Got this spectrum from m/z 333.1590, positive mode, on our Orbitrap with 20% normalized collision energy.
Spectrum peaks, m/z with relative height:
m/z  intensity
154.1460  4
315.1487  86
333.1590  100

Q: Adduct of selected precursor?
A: [M+H]+
Q: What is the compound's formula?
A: C13H24N4O4S
Q: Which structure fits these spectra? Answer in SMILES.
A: Cc1onc(N)c1S(=O)(=O)N1CCN(CC(C)(C)O)C(C)C1
